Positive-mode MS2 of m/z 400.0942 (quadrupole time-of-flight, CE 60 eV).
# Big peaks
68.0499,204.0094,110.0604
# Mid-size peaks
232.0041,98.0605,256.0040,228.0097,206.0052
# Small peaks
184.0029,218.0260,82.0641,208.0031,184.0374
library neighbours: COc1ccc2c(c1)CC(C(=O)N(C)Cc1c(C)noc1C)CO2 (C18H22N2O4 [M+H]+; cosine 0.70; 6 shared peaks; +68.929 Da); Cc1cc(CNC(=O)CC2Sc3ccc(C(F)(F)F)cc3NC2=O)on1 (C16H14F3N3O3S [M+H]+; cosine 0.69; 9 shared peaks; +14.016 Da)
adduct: [M+H]+
neutral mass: 399.0864
candidate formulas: C17H16F3N3O3S (+1.2 ppm), C28H11F2N (+2.4 ppm), C12H11F2N9O5 (+4.5 ppm), C11H19ClFN7O4S (-5.7 ppm), C14H20F2NO8P (-6.4 ppm); 190 CHNOPSFCl formulas within 10 ppm
formula: C17H16F3N3O3S
fragments: 232.0041 C9H5F3NOS+; 110.0604 C6H8NO+; 68.0499 C4H6N+
groups: amide; lactam; thioether; benzene ring; trifluoromethyl
smiles: c1(C)onc(C)c1CNC(=O)CC1Sc2ccc(C(F)(F)F)cc2NC1=O
